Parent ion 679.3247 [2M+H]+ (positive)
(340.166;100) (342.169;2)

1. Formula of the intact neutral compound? C19H21N3O3
2. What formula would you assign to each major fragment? 340.166 C19H22N3O3+
3. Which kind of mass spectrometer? Bruker timsTOF Pro 2
4. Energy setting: 20 eV
5. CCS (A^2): 265.4
